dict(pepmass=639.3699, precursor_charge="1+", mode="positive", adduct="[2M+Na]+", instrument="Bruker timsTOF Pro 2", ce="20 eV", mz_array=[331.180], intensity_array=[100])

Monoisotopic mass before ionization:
308.1900
Which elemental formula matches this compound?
C17H25FN2O2
Top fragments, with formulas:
331.180 C17H25FN2NaO2+
